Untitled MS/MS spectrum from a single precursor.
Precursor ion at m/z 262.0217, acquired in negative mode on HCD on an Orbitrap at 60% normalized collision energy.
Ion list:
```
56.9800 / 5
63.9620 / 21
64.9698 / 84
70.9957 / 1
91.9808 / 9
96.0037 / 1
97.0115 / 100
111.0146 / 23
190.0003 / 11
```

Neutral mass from [M-H]-: 262.0217 + 1.0073 = 263.0290 Da.
Q: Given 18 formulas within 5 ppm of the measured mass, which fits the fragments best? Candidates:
C7H7F2N5O2S +0.5 ppm, 100%
C9H13NO4S2 +1.4 ppm, 100%
C8H11FN3O2PS -1.5 ppm, 100%
Tie-break: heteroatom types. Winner C9H13NO4S2 (+1.4 ppm, RDBE 4); runner-up C7H7F2N5O2S needs more element kinds.
Working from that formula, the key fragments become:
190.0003 C6H8NO2S2-, loss of C3H4O2
97.0115 C5H5S-, loss of C4H7NO4S
91.9808 CH2NO2S-, loss of C8H10O2S
64.9698 HO2S-, loss of C9H11NO2S
63.9620 O2S-, loss of C9H12NO2S
Likely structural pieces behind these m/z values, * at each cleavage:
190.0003 *N(C)S(=O)(=O)c1ccc(C)s1
97.0115 *c1ccc(C)s1
91.9808 *N(C)S(*)(=O)=O
Output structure Cc1ccc(S(=O)(=O)N(C)CCC(=O)O)s1, formula C9H13NO4S2.
